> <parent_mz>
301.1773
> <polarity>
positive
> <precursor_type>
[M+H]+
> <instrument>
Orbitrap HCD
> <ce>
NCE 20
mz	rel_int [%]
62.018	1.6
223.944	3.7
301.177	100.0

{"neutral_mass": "300.1699", "formula": "C15H20N6O", "precursor_ion": "C15H21N6O+", "rdbe": "9"}
